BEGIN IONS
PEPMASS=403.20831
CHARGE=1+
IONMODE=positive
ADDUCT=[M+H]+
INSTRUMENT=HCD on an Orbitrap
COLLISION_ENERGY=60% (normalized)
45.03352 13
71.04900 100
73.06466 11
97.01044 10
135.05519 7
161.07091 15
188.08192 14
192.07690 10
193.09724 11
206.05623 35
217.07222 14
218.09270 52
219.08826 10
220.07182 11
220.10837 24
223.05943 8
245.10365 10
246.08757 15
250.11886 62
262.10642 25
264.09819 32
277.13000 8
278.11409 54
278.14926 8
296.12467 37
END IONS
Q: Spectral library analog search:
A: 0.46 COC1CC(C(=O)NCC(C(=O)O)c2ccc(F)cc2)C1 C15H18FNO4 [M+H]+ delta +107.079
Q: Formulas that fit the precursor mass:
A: C19H26N6O4 (-1.3 ppm), C19H29ClF2N4O (+3.1 ppm), C14H29F3N6O2S (-3.6 ppm), C27H27FO2 (+3.8 ppm), C15H33F2N4O2PS (-4.9 ppm); 50 CHNOPSFCl formulas within 5 ppm
Q: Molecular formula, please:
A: C19H26N6O4
Q: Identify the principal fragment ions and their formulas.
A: 278.11409 C13H16N3O4+; 264.09819 C12H14N3O4+; 250.11886 C12H16N3O3+; 246.08757 C12H12N3O3+; 220.10837 C11H14N3O2+; 218.09270 C11H12N3O2+; 206.05623 C9H8N3O3+; 71.04900 C4H7O+
Q: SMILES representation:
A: COCCCn1c(C(=O)NCCCn2ccnc2)cc2c(=O)n(C)c(=O)n(C)c21
